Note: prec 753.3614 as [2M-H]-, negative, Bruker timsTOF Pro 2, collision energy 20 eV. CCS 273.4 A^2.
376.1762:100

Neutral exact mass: 377.1838. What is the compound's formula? C20H27NO6. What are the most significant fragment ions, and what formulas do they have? 376.1762 C20H26NO6-. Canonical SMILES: CC1(C)Cc2cccc(OCC(=O)N(CCC(=O)O)C3CCOCC3)c2O1.
